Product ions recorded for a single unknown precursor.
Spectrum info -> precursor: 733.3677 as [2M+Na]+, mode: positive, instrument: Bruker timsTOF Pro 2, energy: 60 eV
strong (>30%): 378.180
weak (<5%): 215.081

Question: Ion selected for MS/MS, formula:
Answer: C40H50N6NaO6+
Question: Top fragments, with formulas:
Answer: 378.180 C20H25N3NaO3+
Question: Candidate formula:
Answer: C20H25N3O3
Question: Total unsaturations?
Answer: 10
Question: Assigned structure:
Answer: COc1cccc2c1CCN(C(=O)C1CCCOC1c1nccn1C)C2
